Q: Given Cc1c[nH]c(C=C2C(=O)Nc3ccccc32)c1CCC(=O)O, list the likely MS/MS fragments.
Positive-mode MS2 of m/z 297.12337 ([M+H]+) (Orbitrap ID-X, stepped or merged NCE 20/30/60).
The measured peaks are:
strong, 30-100%:
237.10250 [C15H13N2O+]
medium, 5-30%:
220.07570 [C15H10NO+] 297.12392 [C17H17N2O3+] 222.07882 [C14H10N2O+] 219.09183 [C15H11N2+] 196.07563
weak, 0-5%:
209.10746 [C14H13N2+] 192.08066 [C14H10N+]
